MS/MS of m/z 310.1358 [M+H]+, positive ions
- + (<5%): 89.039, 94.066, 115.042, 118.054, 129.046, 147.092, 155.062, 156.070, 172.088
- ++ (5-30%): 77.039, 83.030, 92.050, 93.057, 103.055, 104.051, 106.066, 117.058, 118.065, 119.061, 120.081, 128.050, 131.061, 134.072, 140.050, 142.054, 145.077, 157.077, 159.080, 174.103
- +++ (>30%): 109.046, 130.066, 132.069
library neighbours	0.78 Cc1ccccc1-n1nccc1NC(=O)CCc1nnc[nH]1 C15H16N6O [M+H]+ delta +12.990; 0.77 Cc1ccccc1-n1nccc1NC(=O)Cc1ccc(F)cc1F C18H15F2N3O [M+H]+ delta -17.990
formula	C18H16FN3O
precursor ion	C18H17FN3O+
fragments	118.065 C8H8N+, 109.046 C7H6F+
groups	amide, benzene ring, pyrazole, aryl fluoride
smiles	Cc1cnn(-c2ccccc2)c1NC(=O)Cc1cccc(F)c1
name	2-(3-fluorophenyl)-N-(4-methyl-1-phenyl-1H-pyrazol-5-yl)acetamide
instrument	Bruker timsTOF Pro 2
collision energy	60 eV
ccs	168.2
